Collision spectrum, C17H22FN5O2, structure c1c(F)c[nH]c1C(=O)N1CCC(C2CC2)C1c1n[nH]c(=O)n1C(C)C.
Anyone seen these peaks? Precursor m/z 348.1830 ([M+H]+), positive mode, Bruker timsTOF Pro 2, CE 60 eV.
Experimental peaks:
strong (>30%): 110.097 [C7H12N+]
medium (5-30%): 68.050 [C4H6N+] 69.058 79.054 [C6H7+] 81.070 [C6H9+] 86.035 [C2H4N3O+] 93.070 [C7H9+] 112.020 [C5H3FNO+]
weak (<5%): 77.039 [C6H5+] 82.066 84.025 [C4H3FN+]
CCS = 180.8
